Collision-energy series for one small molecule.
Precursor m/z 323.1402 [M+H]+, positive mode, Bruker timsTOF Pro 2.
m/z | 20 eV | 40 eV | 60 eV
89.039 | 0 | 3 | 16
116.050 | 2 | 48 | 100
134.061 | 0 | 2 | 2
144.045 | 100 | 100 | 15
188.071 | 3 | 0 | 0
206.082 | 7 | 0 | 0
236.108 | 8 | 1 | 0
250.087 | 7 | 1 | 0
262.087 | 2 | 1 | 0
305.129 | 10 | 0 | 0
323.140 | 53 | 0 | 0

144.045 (C9H6NO+) rules the low-energy spectrum, and 116.050 (C8H6N+) rules the high-energy one.
fragments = 144.045 C9H6NO+; 116.050 C8H6N+; 89.039 C7H5+
formula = C19H18N2O3
name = 3-[4-(1H-indole-4-carbonyl)morpholin-2-yl]phenol
smiles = Oc1cccc(C2CN(C(=O)c3cccc4[nH]ccc34)CCO2)c1
